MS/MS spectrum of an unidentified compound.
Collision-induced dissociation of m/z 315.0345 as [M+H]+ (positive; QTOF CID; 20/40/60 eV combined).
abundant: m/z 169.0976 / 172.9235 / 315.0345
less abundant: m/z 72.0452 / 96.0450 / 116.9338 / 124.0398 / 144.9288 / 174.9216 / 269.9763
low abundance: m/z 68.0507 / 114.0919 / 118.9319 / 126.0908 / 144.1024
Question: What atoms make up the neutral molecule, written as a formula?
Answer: C12H15BrN2O3
Question: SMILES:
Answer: CN(C)C(=O)C1CCN(C(=O)c2cc(Br)co2)C1
